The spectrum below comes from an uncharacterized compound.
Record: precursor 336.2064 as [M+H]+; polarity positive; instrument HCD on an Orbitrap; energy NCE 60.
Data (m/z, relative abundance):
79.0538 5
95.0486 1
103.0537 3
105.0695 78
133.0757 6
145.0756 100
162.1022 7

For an [M+H]+ ion, the uncharged species has mass 336.2064 - 1.0073 = 335.1991 Da.
Of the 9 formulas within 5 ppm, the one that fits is C21H25N3O (-1.9 ppm, RDBE 11).
What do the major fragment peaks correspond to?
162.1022 C9H12N3+, loss of C12H14O
145.0756 C9H9N2+, loss of C12H17NO
133.0757 C8H9N2+, loss of C13H17NO
105.0695 C8H9+, loss of C13H17N3O
79.0538 C6H7+, loss of C15H19N3O
Q: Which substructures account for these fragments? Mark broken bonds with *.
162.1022 *NCCc1nc2ccccc2n1*
133.0757 *Cc1nc2ccccc2n1*
105.0695 *C(C)c1ccccc1
79.0538 *c1ccccc1
What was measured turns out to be c1(CCNC(=O)C(C)C)nc2ccccc2n1C(C)c1ccccc1, i.e. C21H25N3O.
